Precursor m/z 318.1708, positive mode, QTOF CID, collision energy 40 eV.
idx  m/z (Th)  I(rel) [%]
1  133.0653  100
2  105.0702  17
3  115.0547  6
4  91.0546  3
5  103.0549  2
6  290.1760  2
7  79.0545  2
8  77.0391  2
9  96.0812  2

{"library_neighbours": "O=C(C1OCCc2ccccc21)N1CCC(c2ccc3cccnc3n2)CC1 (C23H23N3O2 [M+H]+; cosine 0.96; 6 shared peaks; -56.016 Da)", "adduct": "[M+H]+", "neutral_mass": "317.1627", "candidate_formulas": "C9H25FN5O4P (+2.2 ppm), C18H23NO4 (+2.6 ppm), C12H25F2NO6 (-4.6 ppm), C15H27NO4S (-8.1 ppm); 25 CHNOPSFCl formulas within 10 ppm", "formula": "C18H23NO4", "fragments": "133.0653 C9H9O+; 115.0547 C9H7+; 105.0702 C8H9+", "diagnostic_ions": "91.0546 = benzyl/tropylium", "smiles": "O=C(O)CCC1CCCN(C(=O)C2OCCc3ccccc32)C1", "name": "3-[1-(3,4-dihydro-1H-2-benzopyran-1-carbonyl)piperidin-3-yl]propanoic acid"}
